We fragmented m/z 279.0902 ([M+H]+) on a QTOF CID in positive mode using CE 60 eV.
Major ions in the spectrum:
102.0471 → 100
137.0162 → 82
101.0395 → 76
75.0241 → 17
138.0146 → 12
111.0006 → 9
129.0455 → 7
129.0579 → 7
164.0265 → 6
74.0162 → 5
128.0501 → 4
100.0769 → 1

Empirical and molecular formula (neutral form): C14H15ClN2O2
Inferred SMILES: Clc1cccc(-c2nc(CN3CCOCC3)co2)c1
Annotated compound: 4-{[2-(3-chlorophenyl)-1,3-oxazol-4-yl]methyl}morpholine
